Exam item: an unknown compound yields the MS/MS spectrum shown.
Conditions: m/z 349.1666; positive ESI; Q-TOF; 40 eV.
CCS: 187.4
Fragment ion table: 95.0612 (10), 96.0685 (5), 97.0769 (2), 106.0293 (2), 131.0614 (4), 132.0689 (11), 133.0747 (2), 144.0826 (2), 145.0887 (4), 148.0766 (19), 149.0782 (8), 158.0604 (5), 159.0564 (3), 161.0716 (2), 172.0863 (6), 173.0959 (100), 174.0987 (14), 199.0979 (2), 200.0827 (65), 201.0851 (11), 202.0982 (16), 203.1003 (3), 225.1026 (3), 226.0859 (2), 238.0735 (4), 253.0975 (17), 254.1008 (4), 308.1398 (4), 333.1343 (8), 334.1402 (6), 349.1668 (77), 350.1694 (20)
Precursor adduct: [M+H]+. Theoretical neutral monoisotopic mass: 348.1586. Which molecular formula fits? C20H20N4O2. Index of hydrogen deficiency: 13. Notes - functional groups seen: amide; benzene ring; pyridine; pyrazole. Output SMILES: Cc1cc(C)n(-c2ccc(C(=O)N(C)c3ccc4c(c3)CCO4)cn2)n1.
